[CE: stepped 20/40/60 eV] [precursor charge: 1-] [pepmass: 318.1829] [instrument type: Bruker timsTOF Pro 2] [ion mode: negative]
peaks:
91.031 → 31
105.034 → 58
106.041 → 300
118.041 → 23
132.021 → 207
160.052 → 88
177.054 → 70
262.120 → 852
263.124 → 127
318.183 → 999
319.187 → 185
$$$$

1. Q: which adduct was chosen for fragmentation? [M-H]-
2. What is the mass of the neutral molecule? 319.1896
3. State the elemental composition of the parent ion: C17H24N3O3-
4. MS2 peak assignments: 262.120 C13H16N3O3-, 160.052 C8H6N3O-, 132.021 C6H2N3O-, 106.041 C5H4N3-, 91.031 C5H3N2-
5. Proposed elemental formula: C17H25N3O3
6. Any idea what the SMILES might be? CC(OCC1CCCO1)C(=O)Nc1cc(C#N)cn1C(C)(C)C
